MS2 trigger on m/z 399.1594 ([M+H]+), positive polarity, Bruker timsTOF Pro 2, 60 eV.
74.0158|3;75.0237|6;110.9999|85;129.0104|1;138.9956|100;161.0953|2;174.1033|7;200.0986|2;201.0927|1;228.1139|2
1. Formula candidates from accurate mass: C16H20F2N6O4 (+1.8 ppm), C21H23ClN4O2 (+2.9 ppm), C13H26F4N2O5S (+5.7 ppm), C18H33Cl2O3P (-5.8 ppm), C17H29F2O4PS (+7.3 ppm); 135 CHNOPSFCl formulas within 10 ppm
2. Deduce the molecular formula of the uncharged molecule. C21H23ClN4O2
3. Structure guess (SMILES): Cc1cc(NC(=O)CCCNC(=O)c2ccc(Cl)cc2)c(C#N)cc1N(C)C
